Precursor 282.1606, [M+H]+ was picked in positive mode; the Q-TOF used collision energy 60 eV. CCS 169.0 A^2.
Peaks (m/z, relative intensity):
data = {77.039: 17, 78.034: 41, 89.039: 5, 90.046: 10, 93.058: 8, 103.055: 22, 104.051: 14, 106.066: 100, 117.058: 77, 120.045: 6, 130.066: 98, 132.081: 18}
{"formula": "C17H19N3O", "smiles": "O=C(NCCc1ccccn1)C1(c2ccncc2)CCC1"}
